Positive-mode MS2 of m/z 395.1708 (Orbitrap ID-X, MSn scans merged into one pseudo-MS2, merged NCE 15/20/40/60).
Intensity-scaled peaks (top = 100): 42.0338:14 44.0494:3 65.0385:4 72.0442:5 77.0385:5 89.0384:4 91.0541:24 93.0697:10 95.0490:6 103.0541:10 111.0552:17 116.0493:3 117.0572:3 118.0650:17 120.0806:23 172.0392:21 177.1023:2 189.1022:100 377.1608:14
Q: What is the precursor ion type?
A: [M+H]+
Q: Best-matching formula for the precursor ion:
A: C21H23N4O4+
Q: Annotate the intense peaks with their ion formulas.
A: 189.1022 C11H13N2O+, 172.0392 C10H6NO2+, 120.0806 C8H10N+, 111.0552 C5H7N2O+, 91.0541 C7H7+
Q: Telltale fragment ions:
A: 77.0385 = phenyl
Q: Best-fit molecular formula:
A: C21H22N4O4
Q: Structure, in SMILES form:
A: n1(C)cc2c(n1)C(O)CC1(CCN(C(=O)c3ccc(-c4cnco4)cc3)CC1)O2
Q: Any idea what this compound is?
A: 2'-methyl-1-[4-(1,3-oxazol-5-yl)benzoyl]-6',7'-dihydro-2'H-spiro[piperidine-4,5'-pyrano[3,2-c]pyrazol]-7'-ol
